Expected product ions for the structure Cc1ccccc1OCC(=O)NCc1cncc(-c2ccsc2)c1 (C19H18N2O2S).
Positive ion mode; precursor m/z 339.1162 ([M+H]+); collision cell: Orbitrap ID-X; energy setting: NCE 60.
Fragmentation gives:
large (> 30 %) at m/z 175.0448 [C10H9NS+], 189.0478 [C10H9N2S+].
medium (5–30 %) at m/z 174.0370 [C10H8NS+], 202.0319 [C11H8NOS+].
small (≤ 5 %) at m/z 162.0369 [C9H8NS+], 173.0293 [C10H7NS+], 231.0587 [C12H11N2OS+].
